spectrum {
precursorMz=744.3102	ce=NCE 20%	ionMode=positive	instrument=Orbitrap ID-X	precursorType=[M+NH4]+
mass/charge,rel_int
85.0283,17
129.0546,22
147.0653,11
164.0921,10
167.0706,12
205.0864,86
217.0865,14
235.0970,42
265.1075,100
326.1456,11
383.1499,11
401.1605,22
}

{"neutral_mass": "726.2735", "formula": "C34H46O17", "fragments": "401.1605 C22H25O7+; 265.1075 C14H17O5+; 235.0970 C13H15O4+; 217.0865 C13H13O3+; 205.0864 C12H13O3+; 167.0706 C9H11O3+; 129.0546 C6H9O3+; 85.0283 C4H5O2+", "smiles": "COc1cc(C2OCC3C(c4cc(OC)c(OC5OC(CO)C(O)C(O)C5OC5OC(C)C(O)C(O)C5O)c(OC)c4)OCC23)cc(OC)c1O"}
